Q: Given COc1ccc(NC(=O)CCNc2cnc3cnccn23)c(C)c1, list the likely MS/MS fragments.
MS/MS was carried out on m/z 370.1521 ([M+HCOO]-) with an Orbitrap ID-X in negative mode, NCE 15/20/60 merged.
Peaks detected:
324.1459 1.00 "C17H18N5O2-";
121.0526 0.27;
178.0863 0.15;
41.0027 0.14 "C2HO-";
163.0629 0.06;
136.0760 0.06;
44.9976 0.03;
148.0396 0.02
